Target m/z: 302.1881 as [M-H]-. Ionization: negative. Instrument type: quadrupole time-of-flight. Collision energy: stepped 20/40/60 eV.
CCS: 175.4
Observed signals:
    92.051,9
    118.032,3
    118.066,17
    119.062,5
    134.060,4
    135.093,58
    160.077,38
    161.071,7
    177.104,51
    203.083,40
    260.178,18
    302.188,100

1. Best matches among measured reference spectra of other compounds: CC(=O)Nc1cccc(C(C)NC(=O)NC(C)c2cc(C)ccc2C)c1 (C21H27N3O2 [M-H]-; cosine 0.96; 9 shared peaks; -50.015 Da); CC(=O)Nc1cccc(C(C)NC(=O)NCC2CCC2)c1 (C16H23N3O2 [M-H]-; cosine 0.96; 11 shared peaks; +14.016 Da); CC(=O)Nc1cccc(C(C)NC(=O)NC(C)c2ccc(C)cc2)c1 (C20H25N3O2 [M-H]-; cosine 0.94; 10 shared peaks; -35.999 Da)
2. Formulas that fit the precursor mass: C17H25N3O2 (+2.3 ppm), C15H30NO3P (-3.1 ppm), C12H26ClN7 (+5.1 ppm), C10H22FN9O (+7.4 ppm), C12H23F2N7 (-9.6 ppm); 10 CHNOPSFCl formulas within 10 ppm
3. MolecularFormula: C17H25N3O2
4. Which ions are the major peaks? 260.178 C15H22N3O-, 203.083 C11H11N2O2-, 177.104 C10H13N2O-, 161.071 C9H9N2O-, 160.077 C10H10NO-, 135.093 C8H11N2-, 118.066 C8H8N-, 92.051 C6H6N-
5. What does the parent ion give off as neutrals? C2H2O (ketene) to 260.178
6. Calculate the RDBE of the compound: 7
7. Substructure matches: amide; urea; benzene ring
8. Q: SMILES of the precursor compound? CC(=O)Nc1cccc(C(C)NC(=O)NC2CCCCC2)c1
